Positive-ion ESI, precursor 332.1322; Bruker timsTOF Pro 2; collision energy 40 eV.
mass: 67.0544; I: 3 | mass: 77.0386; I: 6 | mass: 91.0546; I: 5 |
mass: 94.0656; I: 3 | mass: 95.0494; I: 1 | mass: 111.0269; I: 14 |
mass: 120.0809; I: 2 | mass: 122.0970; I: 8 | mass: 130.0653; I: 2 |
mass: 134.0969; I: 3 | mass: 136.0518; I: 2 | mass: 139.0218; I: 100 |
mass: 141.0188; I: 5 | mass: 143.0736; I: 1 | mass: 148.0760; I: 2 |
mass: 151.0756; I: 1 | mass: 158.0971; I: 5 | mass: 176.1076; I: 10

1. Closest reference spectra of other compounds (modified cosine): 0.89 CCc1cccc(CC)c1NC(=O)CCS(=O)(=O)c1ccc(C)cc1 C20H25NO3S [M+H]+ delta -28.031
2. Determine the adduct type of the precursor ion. [M+H]+
3. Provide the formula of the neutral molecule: C18H21NO3S
4. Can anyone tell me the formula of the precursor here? C18H22NO3S+
5. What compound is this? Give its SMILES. CCc1ccccc1NC(=O)CCS(=O)(=O)c1ccc(C)cc1
